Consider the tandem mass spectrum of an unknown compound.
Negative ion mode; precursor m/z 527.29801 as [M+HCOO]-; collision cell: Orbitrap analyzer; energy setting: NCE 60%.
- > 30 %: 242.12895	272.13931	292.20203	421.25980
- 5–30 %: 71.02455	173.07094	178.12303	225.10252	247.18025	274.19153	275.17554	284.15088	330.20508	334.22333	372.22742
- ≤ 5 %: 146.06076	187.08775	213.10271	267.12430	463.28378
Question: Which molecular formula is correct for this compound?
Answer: C26H38N6O3
Question: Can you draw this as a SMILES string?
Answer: NC(=O)C(Cc1ccccc1)NC(=O)C(CCCN=C(N)N)NC(=O)C12CC3CC(CC(C3)C1)C2
